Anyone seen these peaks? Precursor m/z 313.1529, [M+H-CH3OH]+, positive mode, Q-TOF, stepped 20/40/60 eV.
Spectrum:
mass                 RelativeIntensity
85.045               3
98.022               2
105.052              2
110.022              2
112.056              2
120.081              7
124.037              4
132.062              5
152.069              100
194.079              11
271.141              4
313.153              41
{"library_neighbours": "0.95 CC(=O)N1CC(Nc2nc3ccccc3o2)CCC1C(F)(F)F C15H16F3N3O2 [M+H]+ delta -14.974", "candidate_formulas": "C20H25FN2S (-1.2 ppm), C17H23F3N2O2 (+2.0 ppm), C15H20N8O2 (+2.7 ppm), C14H30ClFN2O2S (+5.2 ppm), C16H31ClF2OS (-9.8 ppm); 51 CHNOPSFCl formulas within 10 ppm", "formula": "C17H23F3N2O2", "rdbe": "6", "smiles": "COCc1ccc(CNC2CCC(C(F)(F)F)N(C(C)=O)C2)cc1"}
